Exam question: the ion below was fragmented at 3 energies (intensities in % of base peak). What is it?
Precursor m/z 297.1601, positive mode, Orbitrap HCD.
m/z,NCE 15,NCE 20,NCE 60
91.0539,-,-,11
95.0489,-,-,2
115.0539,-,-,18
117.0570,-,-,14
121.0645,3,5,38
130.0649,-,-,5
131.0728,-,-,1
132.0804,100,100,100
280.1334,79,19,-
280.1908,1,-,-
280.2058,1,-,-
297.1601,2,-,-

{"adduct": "[M+H]+", "formula": "C18H20N2O2", "smiles": "COc1cccc(CC(=O)NC2Cc3ccccc3C2N)c1"}
